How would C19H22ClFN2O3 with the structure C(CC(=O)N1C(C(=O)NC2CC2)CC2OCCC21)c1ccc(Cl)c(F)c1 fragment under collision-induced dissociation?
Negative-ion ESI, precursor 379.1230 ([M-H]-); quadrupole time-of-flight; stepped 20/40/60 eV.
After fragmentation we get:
143.0064:5 165.1025:26 183.0022:14 195.1140:73 201.0122:12 296.0872:19 349.1130:6 379.1238:100
CCS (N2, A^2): 188.2
